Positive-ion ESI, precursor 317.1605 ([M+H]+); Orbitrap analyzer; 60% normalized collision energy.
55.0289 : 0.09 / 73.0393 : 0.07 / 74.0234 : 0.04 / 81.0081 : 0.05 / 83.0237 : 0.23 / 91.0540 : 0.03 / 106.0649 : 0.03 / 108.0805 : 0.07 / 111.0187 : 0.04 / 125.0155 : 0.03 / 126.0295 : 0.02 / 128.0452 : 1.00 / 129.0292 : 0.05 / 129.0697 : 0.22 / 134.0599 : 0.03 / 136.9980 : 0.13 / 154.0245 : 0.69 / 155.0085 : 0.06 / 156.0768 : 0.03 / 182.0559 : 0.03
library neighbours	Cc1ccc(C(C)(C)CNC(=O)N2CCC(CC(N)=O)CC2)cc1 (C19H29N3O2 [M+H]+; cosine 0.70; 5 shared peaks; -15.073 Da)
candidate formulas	C13H24ClF3N2O (+0.9 ppm), C16H20N4O3 (-1.0 ppm), C9H17FN10O2 (+3.9 ppm), C16H23ClF2N2 (+4.6 ppm); 20 CHNOPSFCl formulas within 5 ppm
formula	C16H20N4O3
fragments	182.0559 C7H8N3O3+; 156.0768 C6H10N3O2+; 108.0805 C7H10N+; 91.0540 C7H7+
groups	urea, benzene ring, pyrimidine
smiles	CCOc1ncc(NC(=O)Nc2ccccc2C)c(OCC)n1
